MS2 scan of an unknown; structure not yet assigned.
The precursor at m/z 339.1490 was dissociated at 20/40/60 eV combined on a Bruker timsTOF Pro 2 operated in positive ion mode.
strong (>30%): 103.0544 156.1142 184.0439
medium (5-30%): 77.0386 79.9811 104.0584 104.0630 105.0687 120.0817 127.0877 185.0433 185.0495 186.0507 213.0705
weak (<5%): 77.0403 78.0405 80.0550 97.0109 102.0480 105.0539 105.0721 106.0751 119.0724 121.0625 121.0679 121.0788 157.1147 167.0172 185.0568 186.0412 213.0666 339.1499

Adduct [M+H]+ -> M = 339.1490 - 1.0073 = 338.1417 Da
Accurate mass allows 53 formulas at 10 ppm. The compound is C15H22N4O3S (+1.4 ppm, 7 rings plus double bonds).
Interpretation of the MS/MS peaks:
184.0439 C8H10NO2S+, loss of C7H13N3O
156.1142 C7H14N3O+, loss of C8H9NO2S
127.0877 C6H11N2O+, loss of C9H12N2O2S
120.0817 C8H10N+, loss of C7H13N3O3S
105.0687 C8H9+, loss of C7H14N4O3S
104.0630 C8H8+, loss of C7H15N4O3S
103.0544 C8H7+, loss of C7H16N4O3S
Possible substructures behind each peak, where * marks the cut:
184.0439 *C(C)c1cccc(S(N)(=O)=O)c1
156.1142 *NCc1nc(C(C)(C)C)no1
127.0877 *c1nc(C(C)(C)C)no1
120.0817 *NC(C)c1cccc(*)c1
Note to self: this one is CC(NCc1nc(C(C)(C)C)no1)c1cccc(S(N)(=O)=O)c1, C15H22N4O3S.
